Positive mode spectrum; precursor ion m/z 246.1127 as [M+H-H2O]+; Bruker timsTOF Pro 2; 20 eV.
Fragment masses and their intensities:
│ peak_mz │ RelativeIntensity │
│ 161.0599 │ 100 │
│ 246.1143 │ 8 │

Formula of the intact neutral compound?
C14H17NO4
What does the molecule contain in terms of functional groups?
carboxylic acid, amide, benzene ring
Can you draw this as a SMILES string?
CC(CNC(=O)c1ccc2c(c1)CCOC2)C(=O)O
